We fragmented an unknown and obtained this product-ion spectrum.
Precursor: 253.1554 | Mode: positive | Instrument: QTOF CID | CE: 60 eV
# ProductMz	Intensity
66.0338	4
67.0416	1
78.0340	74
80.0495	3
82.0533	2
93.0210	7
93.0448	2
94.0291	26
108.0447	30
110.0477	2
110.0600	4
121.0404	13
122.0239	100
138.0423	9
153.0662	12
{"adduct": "[M+H]+", "formula": "C13H20N2O3", "smiles": "COc1ccc(C(=O)NC(C)(CO)C(C)C)cn1"}
